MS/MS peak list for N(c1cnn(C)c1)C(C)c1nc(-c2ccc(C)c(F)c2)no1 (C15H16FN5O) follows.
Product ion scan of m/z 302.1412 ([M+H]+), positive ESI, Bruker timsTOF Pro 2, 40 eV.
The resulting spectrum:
over 30%: 83.061	124.087
5 to 30%: 95.061	97.077	107.061	109.045	109.064	110.072	149.052	177.046
up to 5%: 82.053	96.069
